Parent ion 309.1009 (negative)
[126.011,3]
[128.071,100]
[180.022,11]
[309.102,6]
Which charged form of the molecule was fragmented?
[M-H]-
What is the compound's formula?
C15H19ClN2O3
Major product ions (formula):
180.022 C9H7ClNO-; 128.071 C6H10NO2-; 126.011 C6H5ClN-
What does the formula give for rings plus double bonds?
7
Give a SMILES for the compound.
CC1(C(=O)O)CCCN1CCC(=O)Nc1ccc(Cl)cc1
Instrument:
Bruker timsTOF Pro 2
Which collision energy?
20/40/60 eV combined
CCS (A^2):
254.2
